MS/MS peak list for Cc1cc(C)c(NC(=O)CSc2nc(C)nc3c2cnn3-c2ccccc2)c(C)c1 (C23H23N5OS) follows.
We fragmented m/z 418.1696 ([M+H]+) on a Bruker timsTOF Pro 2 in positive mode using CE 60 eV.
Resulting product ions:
high [> 30 %]: 182.0718, 209.0830 [C12H9N4+], 255.0705 [C13H11N4S+] | mid [5–30 %]: 128.0498 [C9H6N+], 141.0451, 155.0611
